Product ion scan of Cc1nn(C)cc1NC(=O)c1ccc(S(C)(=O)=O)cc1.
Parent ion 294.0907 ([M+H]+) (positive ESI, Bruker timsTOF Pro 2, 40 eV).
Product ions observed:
92.0260 2
93.0340 12
95.0605 7 C5H7N2+
104.0261 20
110.0706 3 C5H8N3+
111.0792 7
120.0210 3
121.0287 100
174.0782 2
183.0116 66 C8H7O3S+
185.0075 3
197.0950 14 C12H11N3+
215.1055 48 C12H13N3O+
276.0797 5 C13H14N3O2S+
294.0920 3 C13H16N3O3S+
CCS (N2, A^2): 178.8
